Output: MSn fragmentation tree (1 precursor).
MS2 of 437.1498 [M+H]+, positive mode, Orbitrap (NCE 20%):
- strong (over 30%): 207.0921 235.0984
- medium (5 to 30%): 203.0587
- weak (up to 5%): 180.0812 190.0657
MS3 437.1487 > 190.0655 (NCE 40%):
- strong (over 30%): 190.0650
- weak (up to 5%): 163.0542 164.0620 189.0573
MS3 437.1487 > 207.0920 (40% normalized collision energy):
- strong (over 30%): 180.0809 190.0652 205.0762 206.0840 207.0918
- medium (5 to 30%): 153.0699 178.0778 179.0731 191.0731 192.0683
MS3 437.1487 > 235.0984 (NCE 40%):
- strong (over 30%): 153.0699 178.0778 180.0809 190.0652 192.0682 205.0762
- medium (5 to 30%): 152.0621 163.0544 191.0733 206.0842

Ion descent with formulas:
C22H22ClN6O2+ -(C8H11ClN4O2)-> C14H11N2+
C22H22ClN6O2+ -(C8H11ClN2O2)-> C14H11N4+
{"formula": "C22H21ClN6O2", "class": "Biphenyls and derivatives", "smiles": "n1[nH]nnc1-c1ccccc1-c1ccc(Cn2c(CCCC)nc(Cl)c2C(=O)O)cc1", "name": "Losartan carboxylic acid"}
